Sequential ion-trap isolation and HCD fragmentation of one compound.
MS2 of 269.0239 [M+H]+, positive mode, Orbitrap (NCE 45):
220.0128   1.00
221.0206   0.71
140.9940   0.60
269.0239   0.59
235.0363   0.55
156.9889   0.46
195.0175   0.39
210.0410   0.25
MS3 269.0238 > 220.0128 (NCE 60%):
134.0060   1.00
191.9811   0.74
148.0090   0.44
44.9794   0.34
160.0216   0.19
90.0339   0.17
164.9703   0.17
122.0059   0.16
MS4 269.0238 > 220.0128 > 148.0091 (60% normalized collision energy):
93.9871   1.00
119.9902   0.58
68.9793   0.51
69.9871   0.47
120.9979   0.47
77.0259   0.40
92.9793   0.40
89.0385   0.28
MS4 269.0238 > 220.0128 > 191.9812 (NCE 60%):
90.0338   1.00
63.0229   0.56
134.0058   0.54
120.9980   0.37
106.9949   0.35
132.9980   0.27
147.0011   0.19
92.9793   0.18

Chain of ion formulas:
C11H13N2S3+ -(CH5S)-> C10H8N2S2+ -(C2H4)-> C8H4N2S2+
1. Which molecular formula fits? C11H12N2S3
2. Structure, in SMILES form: CSc1nc2sc3c(c2c(=S)[nH]1)CCCC3
